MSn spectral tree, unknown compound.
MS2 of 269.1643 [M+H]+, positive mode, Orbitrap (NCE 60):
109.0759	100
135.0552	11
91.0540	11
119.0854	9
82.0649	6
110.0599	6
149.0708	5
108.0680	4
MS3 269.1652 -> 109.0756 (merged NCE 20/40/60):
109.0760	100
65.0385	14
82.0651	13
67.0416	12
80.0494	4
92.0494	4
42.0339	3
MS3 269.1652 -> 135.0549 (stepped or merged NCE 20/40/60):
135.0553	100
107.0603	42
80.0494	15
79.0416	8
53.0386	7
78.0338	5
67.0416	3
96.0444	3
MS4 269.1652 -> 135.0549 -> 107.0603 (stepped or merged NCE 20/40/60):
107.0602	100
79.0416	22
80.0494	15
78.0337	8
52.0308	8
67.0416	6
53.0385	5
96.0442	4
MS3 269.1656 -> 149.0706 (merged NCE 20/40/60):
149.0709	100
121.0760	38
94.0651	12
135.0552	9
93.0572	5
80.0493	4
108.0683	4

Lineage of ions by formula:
C17H21N2O+ -(C11H12O)-> C6H9N2+
C17H21N2O+ -(C10H14)-> C7H7N2O+ -(CO)-> C6H7N2+
C17H21N2O+ -(C9H12)-> C8H9N2O+
formula	C17H20N2O
smiles	Cc1ccncc1NC(=O)CC(C)(C)c1ccccc1
